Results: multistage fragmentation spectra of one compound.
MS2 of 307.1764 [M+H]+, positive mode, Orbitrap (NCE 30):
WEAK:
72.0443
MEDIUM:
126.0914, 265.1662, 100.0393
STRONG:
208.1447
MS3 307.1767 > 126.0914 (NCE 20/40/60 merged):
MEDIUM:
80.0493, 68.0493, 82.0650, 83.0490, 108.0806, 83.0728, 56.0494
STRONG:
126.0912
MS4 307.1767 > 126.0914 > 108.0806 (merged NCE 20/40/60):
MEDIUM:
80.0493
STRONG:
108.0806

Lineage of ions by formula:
C15H23N4O3+ -(C8H11N3O2)-> C7H12NO+ -(H2O)-> C7H10N+
Question: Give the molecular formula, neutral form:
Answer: C15H22N4O3
Question: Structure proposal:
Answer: CC(=O)NCC(=O)N1CCCC(Cc2nc(C3CC3)no2)C1
